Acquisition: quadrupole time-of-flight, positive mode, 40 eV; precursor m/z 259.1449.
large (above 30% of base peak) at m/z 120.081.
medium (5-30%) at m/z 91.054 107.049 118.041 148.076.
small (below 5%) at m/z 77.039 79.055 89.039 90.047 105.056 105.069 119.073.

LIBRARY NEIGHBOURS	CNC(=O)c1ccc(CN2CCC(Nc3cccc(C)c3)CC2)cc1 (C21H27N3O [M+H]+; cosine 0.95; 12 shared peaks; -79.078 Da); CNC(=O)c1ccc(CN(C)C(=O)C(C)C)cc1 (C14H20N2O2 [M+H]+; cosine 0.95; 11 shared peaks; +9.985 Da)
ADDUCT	[M+H-H2O]+
FORMULA	C15H20N2O3
FRAGMENTS	148.076 C9H10NO+; 120.081 C8H10N+; 118.041 C8H6O+; 107.049 C7H7O+; 91.054 C7H7+; 90.047 C7H6+; 77.039 C6H5+
SMILES	CNC(=O)c1ccc(CNC(=O)C2CC(C)(O)C2)cc1
